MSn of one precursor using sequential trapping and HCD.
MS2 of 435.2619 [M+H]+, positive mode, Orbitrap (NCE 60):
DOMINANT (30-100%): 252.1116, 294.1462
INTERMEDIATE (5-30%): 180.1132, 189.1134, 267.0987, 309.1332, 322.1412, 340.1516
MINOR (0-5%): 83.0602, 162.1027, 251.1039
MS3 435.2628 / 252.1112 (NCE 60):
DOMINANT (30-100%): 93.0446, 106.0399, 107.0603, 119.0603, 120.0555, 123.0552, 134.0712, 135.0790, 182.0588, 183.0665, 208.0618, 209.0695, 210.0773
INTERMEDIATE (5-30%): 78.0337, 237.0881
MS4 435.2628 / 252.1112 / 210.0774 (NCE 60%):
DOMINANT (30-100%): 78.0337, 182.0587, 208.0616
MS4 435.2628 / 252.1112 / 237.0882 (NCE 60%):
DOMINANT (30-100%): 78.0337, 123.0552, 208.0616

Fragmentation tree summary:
C23H31N8O+, minus C10H19N2O gives C13H12N6+, minus C2H4N gives C11H8N5+
C23H31N8O+, minus C10H19N2O gives C13H12N6+, minus CH3 gives C12H9N6+
Formula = C23H30N8O
Smiles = CN(C)C(=O)c1cc2cnc(Nc3ccc(N4CCNCC4)cn3)nc2n1C1CCCC1
Name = Ribociclib
